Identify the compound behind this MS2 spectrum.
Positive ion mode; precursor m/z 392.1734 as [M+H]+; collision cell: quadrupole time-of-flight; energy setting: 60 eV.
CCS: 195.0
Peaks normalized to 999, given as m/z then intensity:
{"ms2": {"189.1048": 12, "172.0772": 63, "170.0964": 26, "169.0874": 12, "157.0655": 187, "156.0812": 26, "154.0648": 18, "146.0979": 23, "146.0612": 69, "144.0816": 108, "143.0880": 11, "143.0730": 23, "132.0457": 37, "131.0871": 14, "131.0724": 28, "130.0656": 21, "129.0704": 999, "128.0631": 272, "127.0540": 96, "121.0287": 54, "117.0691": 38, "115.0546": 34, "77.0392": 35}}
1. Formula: C21H21N5O3
2. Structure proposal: c1ccc2nnn(CCC(=O)N3CCc4c(CC(N)=O)cccc4C3)c(=O)c2c1
